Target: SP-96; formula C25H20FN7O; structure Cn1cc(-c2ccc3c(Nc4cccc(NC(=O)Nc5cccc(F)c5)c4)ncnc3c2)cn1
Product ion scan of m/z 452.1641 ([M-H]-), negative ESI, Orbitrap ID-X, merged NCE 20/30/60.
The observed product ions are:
452.1622 27 C25H19FN7O-
341.1139 15 C19H13N6O-
315.1347 100 C18H15N6-
313.1196 4 C18H13N6-
299.1038 7 C17H11N6-
273.1009 5
272.0946 5
248.0931 2 C14H10N5-
224.0933 30 C12H10N5-
197.0826 3 C11H9N4-
110.0408 2 C6H5FN-
